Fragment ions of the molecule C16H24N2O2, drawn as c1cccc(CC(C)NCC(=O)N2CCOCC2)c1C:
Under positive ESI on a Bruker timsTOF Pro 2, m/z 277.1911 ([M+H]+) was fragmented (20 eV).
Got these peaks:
HIGH (30-100%): 105.0704 [C8H9+]; 133.1017 [C10H13+]; 145.0977 [C6H13N2O2+]; 162.1284 [C11H16N+]; 277.1918 [C16H25N2O2+]
MID (5-30%): 88.0759 [C4H10NO+]
CCS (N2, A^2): 169.2
